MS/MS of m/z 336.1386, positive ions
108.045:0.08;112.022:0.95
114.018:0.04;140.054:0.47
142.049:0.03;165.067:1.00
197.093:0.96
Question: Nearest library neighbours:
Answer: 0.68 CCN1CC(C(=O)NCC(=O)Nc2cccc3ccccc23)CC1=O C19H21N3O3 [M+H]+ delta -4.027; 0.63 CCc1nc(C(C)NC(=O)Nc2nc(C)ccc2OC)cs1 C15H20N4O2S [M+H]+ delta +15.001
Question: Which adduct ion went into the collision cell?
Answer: [M+H]+
Question: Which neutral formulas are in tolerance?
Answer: C11H24F2NO6P (+1.2 ppm), C16H21N3O3S (+2.9 ppm), C13H20ClF2N5O (-3.3 ppm); 58 CHNOPSFCl formulas within 10 ppm
Question: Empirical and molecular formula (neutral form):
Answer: C16H21N3O3S
Question: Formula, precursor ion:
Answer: C16H22N3O3S+
Question: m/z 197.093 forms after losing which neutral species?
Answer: C7H9NS
Question: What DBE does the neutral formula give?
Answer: 8
Question: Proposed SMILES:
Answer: COC(=O)C1=C(C)N(C)C(=O)N(C)C1c1cnc(C2CCC2)s1
Question: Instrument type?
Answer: Bruker timsTOF Pro 2
Question: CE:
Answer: 40 eV
Question: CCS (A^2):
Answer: 179.9
